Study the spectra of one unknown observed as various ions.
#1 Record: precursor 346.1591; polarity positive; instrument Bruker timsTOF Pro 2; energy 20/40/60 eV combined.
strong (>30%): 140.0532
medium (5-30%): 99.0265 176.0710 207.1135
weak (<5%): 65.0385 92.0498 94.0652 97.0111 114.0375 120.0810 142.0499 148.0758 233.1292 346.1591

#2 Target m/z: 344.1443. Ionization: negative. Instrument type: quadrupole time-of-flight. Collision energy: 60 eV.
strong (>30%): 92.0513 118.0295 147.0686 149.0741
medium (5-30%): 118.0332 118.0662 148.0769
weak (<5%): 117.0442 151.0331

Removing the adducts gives 345.1518 from 346.1591 as [M+H]+; 345.1516 from 344.1443 as [M-H]-.
{"formula": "C18H23N3O2S", "fragments": "from the [M-H]- precursor, 148.0769 C9H10NO-, 147.0686 C9H9NO-, 118.0662 C8H8N-, 118.0295 C7H4NO-, 92.0513 C6H6N-", "smiles": "CCC(=O)Nc1cccc(C(=O)N(C)C(C)c2sc(C)nc2C)c1", "name": "N-[1-(2,4-dimethyl-1,3-thiazol-5-yl)ethyl]-N-methyl-3-propanamidobenzamide"}
